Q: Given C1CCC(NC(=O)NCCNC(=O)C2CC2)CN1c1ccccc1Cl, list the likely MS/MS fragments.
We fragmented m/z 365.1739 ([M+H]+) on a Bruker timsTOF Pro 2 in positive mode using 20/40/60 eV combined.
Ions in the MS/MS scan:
STRONG [above 30% of base peak]: 194.074, 237.080 | MEDIUM [5-30%]: 112.076, 129.103, 138.011, 166.043, 365.175 | WEAK [below 5%]: 140.027
